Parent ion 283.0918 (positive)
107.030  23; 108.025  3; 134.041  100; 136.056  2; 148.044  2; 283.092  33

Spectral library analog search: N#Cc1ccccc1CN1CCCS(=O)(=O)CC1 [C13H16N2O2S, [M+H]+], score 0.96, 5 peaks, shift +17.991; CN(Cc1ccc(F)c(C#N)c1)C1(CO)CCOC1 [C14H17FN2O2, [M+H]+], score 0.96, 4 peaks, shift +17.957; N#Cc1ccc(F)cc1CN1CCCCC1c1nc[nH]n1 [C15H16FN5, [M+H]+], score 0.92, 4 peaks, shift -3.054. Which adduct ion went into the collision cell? [M+H]+. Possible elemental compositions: C13H15FN2O2S (+2.5 ppm), C10H14ClF3N4 (-4.9 ppm), C8H18N4O3S2 (+8.8 ppm); 35 CHNOPSFCl formulas within 10 ppm. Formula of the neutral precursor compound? C13H15FN2O2S. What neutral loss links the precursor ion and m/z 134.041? C5H11NO2S. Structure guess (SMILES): N#Cc1cc(F)ccc1CN1CCCS(=O)(=O)CC1. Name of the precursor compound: 2-[(1,1-dioxo-1lambda6,4-thiazepan-4-yl)methyl]-5-fluorobenzonitrile. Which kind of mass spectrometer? Bruker timsTOF Pro 2. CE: 20/40/60 eV combined. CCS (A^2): 160.3.
